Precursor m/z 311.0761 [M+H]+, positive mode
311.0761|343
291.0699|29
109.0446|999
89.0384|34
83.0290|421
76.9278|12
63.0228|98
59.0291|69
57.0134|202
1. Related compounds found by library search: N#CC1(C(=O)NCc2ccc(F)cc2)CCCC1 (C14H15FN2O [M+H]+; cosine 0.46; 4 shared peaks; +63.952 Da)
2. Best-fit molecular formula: C16H11FN4S
3. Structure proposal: Fc1ccc(CSc2nnc3c(n2)[nH]c2ccccc23)cc1
4. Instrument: Orbitrap ID-X, MSn scans merged into one pseudo-MS2
5. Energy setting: NCE 20/30/40/60 merged
